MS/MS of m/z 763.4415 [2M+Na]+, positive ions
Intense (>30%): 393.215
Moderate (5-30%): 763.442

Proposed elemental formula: C22H30N2O3
Elemental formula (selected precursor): C44H60N4NaO6+
Instrument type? Bruker timsTOF Pro 2
CE: 20 eV
CCS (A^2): 284.6
